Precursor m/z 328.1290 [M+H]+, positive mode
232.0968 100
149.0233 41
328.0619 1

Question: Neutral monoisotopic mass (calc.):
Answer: 327.1219
Question: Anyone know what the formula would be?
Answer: C17H17N3O4
Question: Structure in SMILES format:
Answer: C1CC(Oc2ccncn2)CN(C(=O)c2ccc3c(c2)OCO3)C1
Question: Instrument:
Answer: Orbitrap ID-X
Question: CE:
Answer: NCE 20
